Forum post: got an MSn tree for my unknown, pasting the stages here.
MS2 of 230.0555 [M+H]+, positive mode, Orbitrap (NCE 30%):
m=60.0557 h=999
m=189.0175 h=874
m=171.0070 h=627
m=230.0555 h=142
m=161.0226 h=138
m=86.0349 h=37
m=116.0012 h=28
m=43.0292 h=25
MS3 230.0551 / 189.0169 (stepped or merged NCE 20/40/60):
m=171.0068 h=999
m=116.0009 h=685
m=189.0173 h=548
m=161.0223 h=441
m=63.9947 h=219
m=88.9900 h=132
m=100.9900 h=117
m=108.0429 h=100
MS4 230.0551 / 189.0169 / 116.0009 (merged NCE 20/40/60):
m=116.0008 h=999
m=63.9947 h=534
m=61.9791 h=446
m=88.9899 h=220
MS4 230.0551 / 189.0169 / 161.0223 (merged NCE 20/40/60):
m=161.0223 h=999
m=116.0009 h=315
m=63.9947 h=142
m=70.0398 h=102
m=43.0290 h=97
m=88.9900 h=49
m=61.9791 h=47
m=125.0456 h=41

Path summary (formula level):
C6H9ClN7O+, minus C3H5 gives C3H4ClN7O+, minus CO gives C2H4ClN7+
{"formula": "C6H8ClN7O", "smiles": "NC(N)=NC(=O)c1nc(Cl)c(N)nc1N", "name": "Amiloride"}
